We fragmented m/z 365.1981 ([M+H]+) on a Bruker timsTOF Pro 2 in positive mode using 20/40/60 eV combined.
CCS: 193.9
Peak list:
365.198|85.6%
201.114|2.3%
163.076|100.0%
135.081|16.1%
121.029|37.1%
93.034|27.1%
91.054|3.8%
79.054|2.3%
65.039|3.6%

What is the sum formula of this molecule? C21H24N4O2. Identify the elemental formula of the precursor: C21H25N4O2+. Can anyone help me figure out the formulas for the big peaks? 163.076 C10H11O2+, 135.081 C9H11O+, 121.029 C7H5O2+, 93.034 C6H5O+, 91.054 C7H7+, 65.039 C5H5+. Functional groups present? amide; benzene ring; pyridine; piperidine. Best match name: 1-(3-propoxybenzoyl)-4-{[1,2,4]triazolo[4,3-a]pyridin-3-yl}piperidine. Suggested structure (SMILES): CCCOc1cccc(C(=O)N2CCC(c3nnc4ccccn34)CC2)c1.
